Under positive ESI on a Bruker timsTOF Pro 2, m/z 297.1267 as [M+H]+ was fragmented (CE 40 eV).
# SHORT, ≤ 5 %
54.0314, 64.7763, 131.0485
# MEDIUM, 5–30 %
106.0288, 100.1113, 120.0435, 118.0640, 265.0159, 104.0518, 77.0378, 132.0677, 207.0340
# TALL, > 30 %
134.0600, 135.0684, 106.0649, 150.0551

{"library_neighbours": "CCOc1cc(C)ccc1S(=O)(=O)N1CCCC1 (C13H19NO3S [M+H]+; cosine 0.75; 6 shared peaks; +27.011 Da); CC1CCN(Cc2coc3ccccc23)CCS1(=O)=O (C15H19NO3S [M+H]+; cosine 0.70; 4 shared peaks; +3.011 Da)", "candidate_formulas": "C14H20N2O3S (-0.1 ppm), C12H25O4PS (-5.7 ppm), C10H19F2N4O2P (-6.6 ppm); 34 CHNOPSFCl formulas within 10 ppm", "formula": "C14H20N2O3S", "precursor_ion": "C14H21N2O3S+", "smiles": "O=S(=O)(N1CCCCCC1)N1CCOc2ccccc21", "name": "4-(azepane-1-sulfonyl)-3,4-dihydro-2H-1,4-benzoxazine"}
